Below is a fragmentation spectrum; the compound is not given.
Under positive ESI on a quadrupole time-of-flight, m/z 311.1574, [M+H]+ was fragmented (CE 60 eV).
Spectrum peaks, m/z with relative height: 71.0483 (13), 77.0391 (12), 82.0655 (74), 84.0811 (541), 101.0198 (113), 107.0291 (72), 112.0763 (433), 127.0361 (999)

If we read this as [M+H]+, the neutral should be 311.1574 - 1.0073 = 310.1501 Da.
Tolerance 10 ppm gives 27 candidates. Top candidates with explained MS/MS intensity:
C11H18N8O3 -0.2 ppm, 97%
C16H20F2N2O2 +2.7 ppm, 100%
C16H23FN2OS -4.5 ppm, 100%
C11H18F4N6 -9.0 ppm, 97%
Tied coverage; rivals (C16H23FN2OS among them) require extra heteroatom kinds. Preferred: C16H20F2N2O2, +2.7 ppm, RDBE 7.
The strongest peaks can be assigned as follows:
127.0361 C7H5F2+, loss of C9H16N2O2
112.0763 C6H10NO+, loss of C10H11F2NO
107.0291 C7H4F+, loss of C9H17FN2O2
84.0811 C5H10N+, loss of C11H11F2NO2; tetrahydropyridinium (piperidine type)
82.0655 C5H8N+, loss of C11H13F2NO2
ID: CCN(Cc1ccc(F)cc1F)C(=O)C1CCCC(=O)N1C  FORMULA: C16H20F2N2O2
